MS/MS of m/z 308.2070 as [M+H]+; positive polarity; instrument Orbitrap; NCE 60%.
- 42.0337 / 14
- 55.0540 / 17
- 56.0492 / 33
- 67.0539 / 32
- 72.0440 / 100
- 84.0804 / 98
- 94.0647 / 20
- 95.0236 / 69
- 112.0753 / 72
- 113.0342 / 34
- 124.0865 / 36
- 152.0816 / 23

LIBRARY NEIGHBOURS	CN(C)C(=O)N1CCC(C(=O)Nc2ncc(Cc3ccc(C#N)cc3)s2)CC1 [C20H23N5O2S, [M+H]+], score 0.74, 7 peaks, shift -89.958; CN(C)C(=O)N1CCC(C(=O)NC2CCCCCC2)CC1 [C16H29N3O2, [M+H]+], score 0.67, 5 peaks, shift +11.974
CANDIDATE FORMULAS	C14H29NO6 (+0.8 ppm), C15H33NOS2 (-2.1 ppm), C15H25N5O2 (-3.6 ppm), C13H24F3N5 (+4.4 ppm); 5 CHNOPSFCl formulas within 5 ppm
FORMULA	C15H25N5O2
FRAGMENTS	152.0816 C7H10N3O+, 124.0865 C6H10N3+, 112.0753 C6H10NO+, 94.0647 C6H8N+, 84.0804 C5H10N+, 72.0440 C3H6NO+, 67.0539 C5H7+, 56.0492 C3H6N+
DIAGNOSTIC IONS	84.0804 = tetrahydropyridinium (piperidine type)
GROUPS	amide; urea; piperidine; pyrazole
SMILES	CCc1nn(C)cc1NC(=O)C1CCN(C(=O)N(C)C)CC1
